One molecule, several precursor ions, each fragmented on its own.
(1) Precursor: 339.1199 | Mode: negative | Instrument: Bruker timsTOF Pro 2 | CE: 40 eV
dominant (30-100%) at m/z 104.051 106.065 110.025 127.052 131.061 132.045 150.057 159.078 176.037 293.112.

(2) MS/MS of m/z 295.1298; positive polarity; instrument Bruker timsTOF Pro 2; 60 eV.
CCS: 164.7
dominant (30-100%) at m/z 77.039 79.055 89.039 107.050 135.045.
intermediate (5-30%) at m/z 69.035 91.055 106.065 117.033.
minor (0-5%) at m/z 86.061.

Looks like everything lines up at 294.1217 from 339.1199 as [M+HCOO]-; 294.1225 from 295.1298 as [M+H]+ neutral.
Question: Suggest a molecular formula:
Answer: C14H18N2O5
Question: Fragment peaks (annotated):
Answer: from the [M+HCOO]- precursor, 159.078 C6H11N2O3-; 131.061 C8H7N2-; 110.025 C5H4NO2-; 106.065 C7H8N-; 104.051 C7H6N-
Question: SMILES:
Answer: COC1COCC1NC(=O)NCc1cccc(C(=O)O)c1
Question: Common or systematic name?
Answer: rac-3-[({[(3R,4S)-4-methoxyoxolan-3-yl]carbamoyl}amino)methyl]benzoic acid
